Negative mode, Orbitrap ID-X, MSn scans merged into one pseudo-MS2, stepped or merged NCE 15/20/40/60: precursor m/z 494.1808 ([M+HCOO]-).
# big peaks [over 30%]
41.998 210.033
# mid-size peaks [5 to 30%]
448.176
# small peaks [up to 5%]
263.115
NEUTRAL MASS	449.1830
CANDIDATE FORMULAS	C20H28N5O5P (-0.5 ppm), C21H28ClN5O4 (-0.9 ppm), C15H31F3N5O3PS (-2.5 ppm), C21H31Cl2F2N3O (+3.1 ppm); 86 CHNOPSFCl formulas within 5 ppm
FORMULA	C21H28ClN5O4
FRAGMENTS	448.176 C21H27ClN5O4-; 210.033 C10H9ClNO2-; 41.998 CNO-
NEUTRAL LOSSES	CH2O2 (formic acid from the adduct) to 448.176
GROUPS	amide; alcohol; urea; benzene ring; morpholine; pyrazole; aryl chloride
SMILES	N1(C(=O)Cn2cc(NC(=O)NCC(C)(O)c3cccc(Cl)c3)cn2)CC(C)OC(C)C1
